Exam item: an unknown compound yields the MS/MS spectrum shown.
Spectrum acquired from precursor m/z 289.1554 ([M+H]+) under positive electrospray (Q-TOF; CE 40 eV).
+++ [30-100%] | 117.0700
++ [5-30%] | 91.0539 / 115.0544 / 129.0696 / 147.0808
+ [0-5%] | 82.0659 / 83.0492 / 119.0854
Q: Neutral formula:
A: C16H20N2O3
Q: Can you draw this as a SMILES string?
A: c1(CNC(=O)N2CC3CC3(O)C2)cccc2c1CCOC2
Q: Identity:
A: N-[(3,4-dihydro-1H-2-benzopyran-5-yl)methyl]-1-hydroxy-3-azabicyclo[3.1.0]hexane-3-carboxamide
